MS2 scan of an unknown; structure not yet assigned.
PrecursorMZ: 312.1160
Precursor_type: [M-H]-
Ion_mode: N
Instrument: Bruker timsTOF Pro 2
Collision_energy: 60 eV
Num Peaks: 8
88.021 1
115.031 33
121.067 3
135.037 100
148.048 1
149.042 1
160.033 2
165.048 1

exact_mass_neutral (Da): 313.1227
Assign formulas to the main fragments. 135.037 C7H4FN2-; 115.031 C7H3N2-
Interpret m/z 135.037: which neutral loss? C10H11NO2
Empirical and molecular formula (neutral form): C17H16FN3O2
Structure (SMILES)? COCc1cccc(C(=O)NCc2nc3cc(F)ccc3[nH]2)c1
